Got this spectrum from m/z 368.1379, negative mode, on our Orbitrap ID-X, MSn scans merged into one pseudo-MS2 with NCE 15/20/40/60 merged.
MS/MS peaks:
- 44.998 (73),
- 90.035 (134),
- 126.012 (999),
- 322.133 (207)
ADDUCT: [M+HCOO]-
NEUTRAL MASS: 323.1401
NEUTRAL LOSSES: CH2O2 (formic acid from the adduct) to 322.133
FORMULA: C16H22ClN3O2
GROUPS: tertiary amine, urea, benzene ring, morpholine, aryl chloride
SMILES: O=C(NCC1(N2CCOCC2)CCC1)Nc1ccccc1Cl
